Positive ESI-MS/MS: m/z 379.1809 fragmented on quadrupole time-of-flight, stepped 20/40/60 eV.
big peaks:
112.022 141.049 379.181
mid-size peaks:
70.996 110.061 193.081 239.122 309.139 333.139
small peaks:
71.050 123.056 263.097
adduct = [M+H]+
candidate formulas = C18H26N4O3S (+2.8 ppm), C17H28ClFN2O4 (+3.9 ppm), C15H30ClF3N2OS (+4.4 ppm); 81 CHNOPSFCl formulas within 10 ppm
formula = C18H26N4O3S
smiles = Cc1nc(CN2CCC(OCC)(c3nc(C4CCCO4)no3)CC2)cs1
